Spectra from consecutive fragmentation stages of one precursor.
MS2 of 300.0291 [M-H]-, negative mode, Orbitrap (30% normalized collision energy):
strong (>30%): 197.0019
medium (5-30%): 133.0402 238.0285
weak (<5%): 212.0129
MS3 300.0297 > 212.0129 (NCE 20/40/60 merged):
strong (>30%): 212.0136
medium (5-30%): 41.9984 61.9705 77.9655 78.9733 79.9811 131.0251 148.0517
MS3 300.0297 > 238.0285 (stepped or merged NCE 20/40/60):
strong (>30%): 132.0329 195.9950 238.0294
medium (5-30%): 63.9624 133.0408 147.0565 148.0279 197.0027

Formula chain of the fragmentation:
C10H10N3O6S- -(C3H4O3)-> C7H6N3O3S-
C10H10N3O6S- -(CH2O3)-> C9H8N3O3S-
1. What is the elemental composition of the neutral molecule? C10H11N3O6S
2. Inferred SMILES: O=S(=O)(NC(CO)C(=O)O)c1ccc2[nH]c(=O)[nH]c2c1
